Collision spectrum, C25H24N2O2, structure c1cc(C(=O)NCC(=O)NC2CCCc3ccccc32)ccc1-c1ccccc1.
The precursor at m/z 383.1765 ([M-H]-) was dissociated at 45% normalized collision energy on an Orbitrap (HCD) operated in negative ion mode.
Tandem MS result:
<pre>
[41.9981]=75
[71.0246]=9
[91.0549]=9
[98.0116]=15
[99.0195]=48
[192.0812]=35
[197.0597]=9
[208.0762]=15
[210.0917]=56
[229.0974]=18
[236.0712]=36
[253.0974]=100
</pre>
